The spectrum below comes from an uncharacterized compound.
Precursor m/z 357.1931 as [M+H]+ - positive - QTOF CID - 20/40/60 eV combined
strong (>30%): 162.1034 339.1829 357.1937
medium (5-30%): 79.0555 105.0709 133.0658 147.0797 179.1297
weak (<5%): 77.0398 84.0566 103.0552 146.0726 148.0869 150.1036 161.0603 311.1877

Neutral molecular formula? C19H24N4O3. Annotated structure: Cn1cnnc1C1CC(O)C(CNC(=O)C2(Oc3ccccc3)CC2)C1.
